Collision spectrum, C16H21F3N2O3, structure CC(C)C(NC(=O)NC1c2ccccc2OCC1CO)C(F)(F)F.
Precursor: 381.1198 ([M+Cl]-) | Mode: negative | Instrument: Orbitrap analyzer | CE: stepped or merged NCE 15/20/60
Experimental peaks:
381.119 <999> 345.143 <197>(C16H20F3N2O3-) 204.066 <109>(C11H10NO3-) 148.040 <75>(C8H6NO2-) 41.998 <40>(CNO-) 325.136 <37>(C16H19F2N2O3-) 44.998 <23> 93.034 <21>(C6H5O-) 120.045 <20>(C7H6NO-)
